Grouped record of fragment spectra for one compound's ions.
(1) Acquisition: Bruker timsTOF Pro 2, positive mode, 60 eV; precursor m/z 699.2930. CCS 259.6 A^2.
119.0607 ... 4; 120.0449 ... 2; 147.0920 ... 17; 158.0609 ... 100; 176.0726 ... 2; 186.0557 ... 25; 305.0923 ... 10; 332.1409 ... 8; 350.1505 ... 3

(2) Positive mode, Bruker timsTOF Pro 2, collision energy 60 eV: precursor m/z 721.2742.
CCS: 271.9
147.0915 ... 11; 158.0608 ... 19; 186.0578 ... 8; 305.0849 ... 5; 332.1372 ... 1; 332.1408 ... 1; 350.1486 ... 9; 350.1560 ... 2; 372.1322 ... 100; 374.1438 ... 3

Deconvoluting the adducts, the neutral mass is 349.1429 from 699.2930 as [2M+H]+; 349.1425 from 721.2742 as [2M+Na]+.
formula	C20H19N3O3
fragments	from the [2M+Na]+ precursor, 372.1322 C20H19N3NaO3+; 158.0608 C10H8NO+; 147.0915 C9H11N2+
smiles	CCNC(=O)c1cccc(NC(=O)c2ccc3cc(OC)ccc3n2)c1
